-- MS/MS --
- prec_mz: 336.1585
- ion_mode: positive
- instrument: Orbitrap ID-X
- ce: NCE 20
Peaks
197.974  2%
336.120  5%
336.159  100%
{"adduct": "[M+NH4]+", "neutral_mass": "318.1256", "candidate_formulas": "C11H24F2N2O2S2 (-0.2 ppm), C15H19N4O2P (+0.4 ppm), C19H20F2S (-2.2 ppm), C21H18O3 (-2.9 ppm); 27 CHNOPSFCl formulas within 5 ppm", "formula": "C21H18O3", "rdbe": "13"}
